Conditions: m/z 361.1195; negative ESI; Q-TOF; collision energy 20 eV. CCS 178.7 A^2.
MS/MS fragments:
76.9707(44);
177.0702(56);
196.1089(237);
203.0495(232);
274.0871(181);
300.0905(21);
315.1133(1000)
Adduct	[M+HCOO]-
Candidate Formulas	C12H20N4O4S (+2.4 ppm), C15H19F3N2S (-2.6 ppm), C9H18F2N4O6 (+5.9 ppm); 51 CHNOPSFCl formulas within 10 ppm
Formula	C12H20N4O4S
Neutral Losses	CH2O2 (formic acid from the adduct) to 315.1133
Smiles	Cc1noc(C)c1NC(=O)NCC1CCCN1S(C)(=O)=O
